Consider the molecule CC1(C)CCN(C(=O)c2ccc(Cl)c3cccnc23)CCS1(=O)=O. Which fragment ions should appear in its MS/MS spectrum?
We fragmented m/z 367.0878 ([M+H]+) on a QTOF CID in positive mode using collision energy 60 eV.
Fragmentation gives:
strong, > 30 % at m/z 162.011	190.006.
medium, 5–30 % at m/z 126.034	127.042.
weak, ≤ 5 % at m/z 154.041.
Ion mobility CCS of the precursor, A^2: 178.1
